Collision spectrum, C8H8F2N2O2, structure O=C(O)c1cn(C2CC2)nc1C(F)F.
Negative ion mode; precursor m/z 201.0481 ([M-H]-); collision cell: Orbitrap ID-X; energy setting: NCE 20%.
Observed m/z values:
above 30% of base peak: 157.0582 [C7H7F2N2-]	117.0270 [C4H3F2N2-]
5-30%: 201.0480 [C8H7F2N2O2-]	137.0520 [C7H6FN2-]	117.0458 [C7H5N2-]
